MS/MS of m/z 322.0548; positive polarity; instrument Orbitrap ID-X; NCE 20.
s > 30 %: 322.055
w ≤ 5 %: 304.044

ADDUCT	[M+H]+
NEUTRAL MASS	321.0477
PRECURSOR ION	C14H17BrN3O+
FORMULA	C14H16BrN3O
GROUPS	alcohol; benzene ring; piperidine; pyrimidine; aryl bromide
SMILES	OCC1CCCN(c2ncc3cc(Br)ccc3n2)C1
